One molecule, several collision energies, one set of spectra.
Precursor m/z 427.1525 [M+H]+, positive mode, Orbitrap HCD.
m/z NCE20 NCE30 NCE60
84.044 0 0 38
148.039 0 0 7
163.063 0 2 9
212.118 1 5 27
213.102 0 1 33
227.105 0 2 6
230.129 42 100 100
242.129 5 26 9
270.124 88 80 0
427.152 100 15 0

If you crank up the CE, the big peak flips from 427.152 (C22H24ClN4O3+) to 230.129 (C13H16N3O+).
fragments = 270.124 C15H16N3O2+, 242.129 C14H16N3O+, 230.129 C13H16N3O+, 213.102 C13H13N2O+, 212.118 C13H14N3+
formula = C22H23ClN4O3
smiles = COc1ccc(NC(=O)Cn2c(Nc3cc(C)cc(C)c3)nc(C)cc2=O)cc1Cl
